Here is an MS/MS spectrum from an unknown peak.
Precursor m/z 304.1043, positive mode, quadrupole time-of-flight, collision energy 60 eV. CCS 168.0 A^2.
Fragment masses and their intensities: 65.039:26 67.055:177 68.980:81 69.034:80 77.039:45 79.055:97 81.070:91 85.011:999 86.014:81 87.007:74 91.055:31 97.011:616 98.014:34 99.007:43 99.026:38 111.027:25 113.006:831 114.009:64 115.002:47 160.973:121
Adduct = [M+H]+
Formula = C13H21NO3S2
Smiles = Cc1ccc(S(=O)(=O)NCC2(CO)CCCCC2)s1
